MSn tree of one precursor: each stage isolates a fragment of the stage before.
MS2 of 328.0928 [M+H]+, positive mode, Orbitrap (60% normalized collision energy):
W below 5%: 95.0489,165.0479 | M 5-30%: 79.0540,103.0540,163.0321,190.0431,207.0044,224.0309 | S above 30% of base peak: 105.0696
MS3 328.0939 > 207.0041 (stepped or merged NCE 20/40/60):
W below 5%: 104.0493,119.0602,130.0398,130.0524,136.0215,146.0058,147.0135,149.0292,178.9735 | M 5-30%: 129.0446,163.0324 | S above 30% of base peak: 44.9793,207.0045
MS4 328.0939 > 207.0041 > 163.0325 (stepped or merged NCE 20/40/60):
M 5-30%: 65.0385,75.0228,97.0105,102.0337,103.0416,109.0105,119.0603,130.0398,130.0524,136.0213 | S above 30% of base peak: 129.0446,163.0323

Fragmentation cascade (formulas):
C17H18N3S2+ -(C8H11N)-> C9H7N2S2+ -(CS)-> C8H7N2S+
FORMULA: C17H17N3S2
SMILES: c1(CCSc2nc(N)c3c4c(sc3n2)CCC4)ccccc1
